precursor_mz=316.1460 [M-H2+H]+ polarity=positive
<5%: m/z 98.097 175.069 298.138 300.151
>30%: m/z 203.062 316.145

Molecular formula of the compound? C17H20FN3O2. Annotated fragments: 300.151 C17H19FN3O+; 203.062 C11H8FN2O+. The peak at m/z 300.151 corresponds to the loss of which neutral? O. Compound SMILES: Cc1nc2cc(F)cc(C(=O)N(C)CC(O)C3CC3)c2nc1C. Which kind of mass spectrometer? Bruker timsTOF Pro 2. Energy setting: 20 eV. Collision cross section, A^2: 169.9.
